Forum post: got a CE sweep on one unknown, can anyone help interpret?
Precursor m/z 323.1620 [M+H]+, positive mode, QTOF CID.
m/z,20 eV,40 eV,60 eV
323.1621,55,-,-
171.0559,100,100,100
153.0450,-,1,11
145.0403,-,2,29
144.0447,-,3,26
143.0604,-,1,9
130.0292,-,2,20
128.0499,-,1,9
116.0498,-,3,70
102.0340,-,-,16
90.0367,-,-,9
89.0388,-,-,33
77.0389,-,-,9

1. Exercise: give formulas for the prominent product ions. 171.0559 C10H7N2O+, 153.0450 C10H5N2+, 144.0447 C9H6NO+, 130.0292 C8H4NO+, 116.0498 C8H6N+, 102.0340 C7H4N+, 89.0388 C7H5+
2. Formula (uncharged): C17H18N6O
3. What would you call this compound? 1-(2-{3-ethyl-5H,6H,7H,8H-[1,2,4]triazolo[4,3-a]pyrazine-7-carbonyl}phenyl)-1H-pyrazole
4. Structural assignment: CCc1nnc2n1CCN(C(=O)c1ccccc1-n1cccn1)C2
